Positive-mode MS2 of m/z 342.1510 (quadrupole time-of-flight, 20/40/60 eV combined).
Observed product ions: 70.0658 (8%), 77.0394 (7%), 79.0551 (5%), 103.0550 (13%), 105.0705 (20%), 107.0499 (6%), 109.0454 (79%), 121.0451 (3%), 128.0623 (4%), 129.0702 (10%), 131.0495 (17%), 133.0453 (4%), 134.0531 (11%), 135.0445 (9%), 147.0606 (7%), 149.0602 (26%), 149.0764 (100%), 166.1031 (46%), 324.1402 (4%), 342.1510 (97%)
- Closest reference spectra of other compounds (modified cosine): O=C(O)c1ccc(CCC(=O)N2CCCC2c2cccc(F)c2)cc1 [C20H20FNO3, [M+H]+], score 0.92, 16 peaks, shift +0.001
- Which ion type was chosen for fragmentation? [M+H]+
- Write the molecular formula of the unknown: C20H20FNO3
- Elemental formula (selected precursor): C20H21FNO3+
- Interpreted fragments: 166.1031 C10H13FN+, 149.0764 C10H10F+, 149.0602 C9H9O2+, 131.0495 C9H7O+, 109.0454 C7H6F+
- m/z 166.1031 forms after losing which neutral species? C10H8O3
- Structural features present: carboxylic acid, amide, benzene ring, pyrrolidine, aryl fluoride
- Suggested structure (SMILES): O=C(O)c1ccc(CCC(=O)N2CCCC2c2ccc(F)cc2)cc1
